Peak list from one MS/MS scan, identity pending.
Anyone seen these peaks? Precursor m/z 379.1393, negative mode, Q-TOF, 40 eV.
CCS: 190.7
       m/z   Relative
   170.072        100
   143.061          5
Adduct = [M-H]-
Neutral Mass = 380.1460
Precursor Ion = C18H18F3N4O2-
Fragments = 170.072 C10H8N3-
Formula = C18H19F3N4O2
Rdbe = 10
Groups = urea; benzene ring; pyrimidine; trifluoromethyl
Smiles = O=C(Nc1cnc(-c2ccccc2)nc1)NC(CC1CCCO1)C(F)(F)F
